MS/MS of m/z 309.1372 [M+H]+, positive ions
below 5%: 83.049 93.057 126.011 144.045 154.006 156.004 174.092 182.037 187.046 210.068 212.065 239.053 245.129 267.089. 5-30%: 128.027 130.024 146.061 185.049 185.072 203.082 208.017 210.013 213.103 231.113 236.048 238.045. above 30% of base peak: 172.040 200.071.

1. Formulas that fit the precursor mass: C16H21ClN2O2 (+2.5 ppm), C14H20N4O2S (-2.5 ppm), C11H22Cl2N6 (+5.3 ppm); 35 CHNOPSFCl formulas within 10 ppm
2. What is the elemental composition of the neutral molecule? C16H21ClN2O2
3. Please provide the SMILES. CC(C)N(C)C(=O)c1ccc(Cl)c(NC(=O)C2CCC2)c1
4. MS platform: Bruker timsTOF Pro 2
5. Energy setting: 40 eV
6. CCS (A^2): 176.9
